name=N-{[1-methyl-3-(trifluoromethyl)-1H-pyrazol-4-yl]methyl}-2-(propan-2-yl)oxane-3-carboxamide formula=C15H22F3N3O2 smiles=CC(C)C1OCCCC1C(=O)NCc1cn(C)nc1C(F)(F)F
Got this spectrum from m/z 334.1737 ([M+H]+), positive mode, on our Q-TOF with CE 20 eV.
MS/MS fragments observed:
71.050 : 27 = C4H7O+, 109.102 : 93 = C8H13+, 127.112 : 148 = C8H15O+, 137.097 : 50 = C9H13O+, 138.067 : 21 = C6H8N3O+, 155.107 : 134 = C9H15O2+, 163.048 : 856 = C6H6F3N2+, 180.075 : 214 = C6H9F3N3+, 206.054 : 32 = C7H7F3N3O+, 208.108 : 21 = C10H14N3O2+, 316.164 : 122 = C15H21F3N3O+, 334.174 : 1000 = C15H23F3N3O2+
